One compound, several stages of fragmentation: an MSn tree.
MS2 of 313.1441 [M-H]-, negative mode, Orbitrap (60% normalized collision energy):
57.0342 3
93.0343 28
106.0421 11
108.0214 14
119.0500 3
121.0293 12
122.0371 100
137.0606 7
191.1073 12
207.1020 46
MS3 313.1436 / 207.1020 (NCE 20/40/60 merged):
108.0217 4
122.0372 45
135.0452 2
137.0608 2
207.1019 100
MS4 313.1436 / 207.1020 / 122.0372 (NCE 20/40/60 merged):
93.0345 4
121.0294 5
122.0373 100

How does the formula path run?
C19H21O4-, minus C7H6O gives C12H15O3-, minus C5H9O gives C7H6O2-
1. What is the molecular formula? C19H22O4
2. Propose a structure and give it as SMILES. O=C(CCCCc1ccc(O)cc1)CCc1ccc(O)c(O)c1
